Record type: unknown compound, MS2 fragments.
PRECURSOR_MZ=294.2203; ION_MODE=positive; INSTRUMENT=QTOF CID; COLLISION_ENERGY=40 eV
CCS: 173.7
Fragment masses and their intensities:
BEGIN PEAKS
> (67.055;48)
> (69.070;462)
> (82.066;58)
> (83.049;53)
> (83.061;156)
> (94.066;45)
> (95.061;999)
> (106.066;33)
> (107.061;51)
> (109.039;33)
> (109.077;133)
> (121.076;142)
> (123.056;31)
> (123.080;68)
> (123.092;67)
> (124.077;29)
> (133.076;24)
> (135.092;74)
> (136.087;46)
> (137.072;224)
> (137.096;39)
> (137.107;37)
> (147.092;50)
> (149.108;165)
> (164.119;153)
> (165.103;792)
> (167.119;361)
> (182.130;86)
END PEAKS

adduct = [M+H]+
formula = C16H27N3O2
groups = secondary amine, pyrazole
smiles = CC1CC(NC2CCCOC2c2cnn(C)c2)CC(C)O1
